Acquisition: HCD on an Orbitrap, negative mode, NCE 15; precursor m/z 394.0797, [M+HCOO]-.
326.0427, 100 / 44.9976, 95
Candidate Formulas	C14H20FNO4S2 (-0.8 ppm), C10H8F5N9 (-2.2 ppm), C14H15ClF3N3O2 (+2.9 ppm), C13H15F3N3O3P (+3.4 ppm); 48 CHNOPSFCl formulas within 5 ppm
Formula	C14H20FNO4S2
Rdbe	5
